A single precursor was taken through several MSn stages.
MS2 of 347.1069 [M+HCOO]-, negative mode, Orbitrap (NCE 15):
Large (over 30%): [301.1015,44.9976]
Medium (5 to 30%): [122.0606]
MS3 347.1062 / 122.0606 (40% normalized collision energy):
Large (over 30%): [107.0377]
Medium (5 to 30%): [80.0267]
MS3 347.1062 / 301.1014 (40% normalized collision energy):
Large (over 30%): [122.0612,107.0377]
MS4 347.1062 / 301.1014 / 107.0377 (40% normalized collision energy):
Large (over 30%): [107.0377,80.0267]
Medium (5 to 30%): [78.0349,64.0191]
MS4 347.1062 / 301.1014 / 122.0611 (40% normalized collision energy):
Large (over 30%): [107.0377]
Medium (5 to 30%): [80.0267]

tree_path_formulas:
C17H19N2O4S-, minus C10H11NO3S gives C7H8NO-
C17H19N2O4S-, minus CH2O2 gives C16H17N2O2S-, minus C10H12NOS gives C6H5NO-
C17H19N2O4S-, minus CH2O2 gives C16H17N2O2S-, minus C9H9NOS gives C7H8NO-
formula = C16H18N2O2S
smiles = COc1cccc(NC(=O)NCC2(c3cccs3)CC2)c1
